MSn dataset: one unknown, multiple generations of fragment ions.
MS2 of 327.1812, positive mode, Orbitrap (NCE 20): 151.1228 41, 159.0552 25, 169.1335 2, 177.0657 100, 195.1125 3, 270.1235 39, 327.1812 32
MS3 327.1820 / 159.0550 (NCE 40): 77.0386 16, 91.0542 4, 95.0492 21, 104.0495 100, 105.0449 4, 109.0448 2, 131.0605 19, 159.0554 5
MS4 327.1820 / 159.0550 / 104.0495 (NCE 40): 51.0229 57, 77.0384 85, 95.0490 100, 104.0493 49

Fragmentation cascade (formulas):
C18H23N4O2+, minus C9H16N2O gives C9H7N2O+, minus C2HNO gives C7H6N+
Adduct	[M+H]+
Formula	C18H22N4O2
Smiles	Cc1cc(C(=O)N2CCCC(C(=O)NC3CC3)C2)c2[nH]ncc2c1
Name	N-cyclopropyl-1-(5-methyl-2H-indazole-7-carbonyl)piperidine-3-carboxamide
